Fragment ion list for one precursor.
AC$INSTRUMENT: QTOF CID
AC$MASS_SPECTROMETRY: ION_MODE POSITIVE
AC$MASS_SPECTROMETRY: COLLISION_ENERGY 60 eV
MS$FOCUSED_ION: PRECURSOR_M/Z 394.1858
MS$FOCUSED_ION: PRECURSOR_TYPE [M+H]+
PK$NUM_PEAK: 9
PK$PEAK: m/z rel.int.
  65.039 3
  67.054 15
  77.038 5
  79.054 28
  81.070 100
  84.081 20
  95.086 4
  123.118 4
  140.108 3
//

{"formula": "C21H28FNO3S", "smiles": "O=C(C1CCC2(CCC2)CC1)N1CCC(S(=O)(=O)c2ccc(F)cc2)CC1"}
